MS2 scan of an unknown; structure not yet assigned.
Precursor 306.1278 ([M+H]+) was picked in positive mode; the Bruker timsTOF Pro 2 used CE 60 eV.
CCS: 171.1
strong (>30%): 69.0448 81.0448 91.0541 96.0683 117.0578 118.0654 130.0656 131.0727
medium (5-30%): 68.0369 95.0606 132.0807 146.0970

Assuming [M+H]+, subtracting the adduct gives 306.1278 - 1.0073 = 305.1205 Da for the neutral.
Accurate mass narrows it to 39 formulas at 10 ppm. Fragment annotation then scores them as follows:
C13H13F2N7 +1.6 ppm, 100%
C10H14F3N7O -2.2 ppm, 100%
C15H19N3O2S +2.4 ppm, 100%
C10H17F2N7S -9.5 ppm, 100%
C15H19N3O2S and C13H13F2N7 explain the fragments about equally well. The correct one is C15H19N3O2S (+2.4 ppm, RDBE 8).
Main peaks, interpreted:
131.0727 C9H9N+, loss of C6H11N2O2S
130.0656 C9H8N+, loss of C6H12N2O2S
118.0654 C8H8N+, loss of C7H12N2O2S
117.0578 C8H7N+, loss of C7H13N2O2S
96.0683 C5H8N2+, loss of C10H12NO2S
Assigned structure CCn1cc(S(=O)(=O)N2CCCCc3ccccc32)cn1; molecular formula C15H19N3O2S.
